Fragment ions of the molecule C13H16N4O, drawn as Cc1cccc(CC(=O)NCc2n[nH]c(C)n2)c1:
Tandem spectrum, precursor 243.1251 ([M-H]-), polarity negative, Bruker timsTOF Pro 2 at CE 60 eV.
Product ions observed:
82.039 10
82.044 6
95.049 100
111.069 18
CCS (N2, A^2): 164.0
